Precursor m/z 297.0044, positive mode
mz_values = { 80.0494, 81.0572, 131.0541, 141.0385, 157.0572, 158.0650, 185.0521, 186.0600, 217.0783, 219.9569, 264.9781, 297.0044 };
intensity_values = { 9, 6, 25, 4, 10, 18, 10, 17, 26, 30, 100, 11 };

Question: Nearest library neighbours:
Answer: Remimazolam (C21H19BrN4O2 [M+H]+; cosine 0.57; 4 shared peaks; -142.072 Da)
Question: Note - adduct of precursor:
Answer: [M+H]+
Question: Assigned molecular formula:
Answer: C9H11BrF2N2O2
Question: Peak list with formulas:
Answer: 264.9781 C8H8BrF2N2O+, 219.9569 C7H5BrF2N+, 217.0783 C9H11F2N2O2+, 186.0600 C8H8F2N2O+, 185.0521 C8H7F2N2O+, 158.0650 C7H8F2N2+, 157.0572 C7H7F2N2+, 80.0494 C5H6N+
Question: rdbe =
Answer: 4
Question: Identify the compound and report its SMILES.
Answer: c1(Br)cc(C(=O)OC)n(CC(F)(F)CN)c1
Question: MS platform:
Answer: Orbitrap ID-X
Question: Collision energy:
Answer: merged NCE 20/30/60
